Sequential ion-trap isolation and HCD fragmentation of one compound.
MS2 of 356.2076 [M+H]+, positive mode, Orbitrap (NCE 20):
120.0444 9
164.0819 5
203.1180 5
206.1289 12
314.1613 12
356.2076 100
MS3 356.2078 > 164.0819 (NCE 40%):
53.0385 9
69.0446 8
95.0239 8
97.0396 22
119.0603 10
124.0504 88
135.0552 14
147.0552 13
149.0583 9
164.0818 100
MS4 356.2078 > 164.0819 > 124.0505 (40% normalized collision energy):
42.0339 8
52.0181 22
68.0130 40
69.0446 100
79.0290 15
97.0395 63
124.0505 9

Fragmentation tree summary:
C19H26N5O2+ -(C11H16N2O)-> C8H10N3O+ -(C3H4)-> C5H6N3O+
Question: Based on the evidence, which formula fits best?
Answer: C19H25N5O2
Question: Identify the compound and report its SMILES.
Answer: CCCOc1nccnc1N1CCC(N(C)C(=O)c2ccc(C)nc2)C1
Question: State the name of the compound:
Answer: N,6-DIMETHYL-N-[1-(3-PROPOXYPYRAZIN-2-YL)PYRROLIDIN-3-YL]PYRIDINE-3-CARBOXAMIDE
